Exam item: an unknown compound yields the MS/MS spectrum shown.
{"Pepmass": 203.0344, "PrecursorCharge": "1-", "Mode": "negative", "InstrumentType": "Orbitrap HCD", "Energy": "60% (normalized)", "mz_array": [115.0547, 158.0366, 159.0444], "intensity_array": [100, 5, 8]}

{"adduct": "[M-H]-", "neutral_mass": "204.0423", "precursor_ion": "C11H7O4-", "fragments": "159.0444 C10H7O2-, 158.0366 C10H6O2-, 115.0547 C9H7-", "neutral_losses": "CO2 (carbon dioxide) to 159.0444", "formula": "C11H8O4", "rdbe": "8", "groups": "carboxylic acid; benzene ring", "smiles": "O=c1oc(C(=O)O)c(C)c2ccccc12"}
